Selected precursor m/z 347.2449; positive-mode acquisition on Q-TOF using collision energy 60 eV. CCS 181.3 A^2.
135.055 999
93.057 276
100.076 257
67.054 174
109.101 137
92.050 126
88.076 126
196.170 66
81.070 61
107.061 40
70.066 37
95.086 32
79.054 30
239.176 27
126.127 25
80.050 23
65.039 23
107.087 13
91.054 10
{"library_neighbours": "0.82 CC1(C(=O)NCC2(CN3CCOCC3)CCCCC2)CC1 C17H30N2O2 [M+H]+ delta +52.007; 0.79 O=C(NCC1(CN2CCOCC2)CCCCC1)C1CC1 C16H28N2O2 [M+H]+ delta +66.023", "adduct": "[M+H]+", "neutral_mass": "346.2369", "formula": "C19H30N4O2", "rdbe": "7", "smiles": "O=C(NCc1ccncc1)NCC1(CN2CCOCC2)CCCCC1"}
